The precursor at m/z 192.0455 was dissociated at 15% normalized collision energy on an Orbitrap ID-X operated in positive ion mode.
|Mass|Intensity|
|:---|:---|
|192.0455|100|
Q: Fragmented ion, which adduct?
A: [M+H]+
Q: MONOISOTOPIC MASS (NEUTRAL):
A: 191.0383
Q: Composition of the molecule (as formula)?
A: C10H6FNO2
